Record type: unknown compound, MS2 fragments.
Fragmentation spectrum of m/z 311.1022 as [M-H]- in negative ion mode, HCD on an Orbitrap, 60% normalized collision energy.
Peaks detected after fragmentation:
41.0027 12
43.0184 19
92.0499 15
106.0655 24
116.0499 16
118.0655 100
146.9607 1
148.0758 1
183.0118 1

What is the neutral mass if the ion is [M-H]-? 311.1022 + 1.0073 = 312.1095 Da.
With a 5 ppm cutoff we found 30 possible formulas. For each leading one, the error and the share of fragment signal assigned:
C10H13FN8O3 0.0 ppm, 99%
C13H12N8O2 +3.7 ppm, 99%
C17H16N2O4 -4.9 ppm, 99%
Fragment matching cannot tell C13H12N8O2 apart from C17H16N2O4; the correct formula is C17H16N2O4 (-4.9 ppm, RDBE 11).
Given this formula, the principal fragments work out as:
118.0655 C8H8N-, loss of C9H7NO4
116.0499 C8H6N-, loss of C9H9NO4
106.0655 C7H8N-, loss of C10H7NO4
92.0499 C6H6N-, loss of C11H9NO4
43.0184 C2H3O-, loss of C15H12N2O3
41.0027 C2HO-, loss of C15H14N2O3
Match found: C17H16N2O4 / O=C(Nc1ccccc1)OCC1CN(c2ccccc2)C(=O)O1
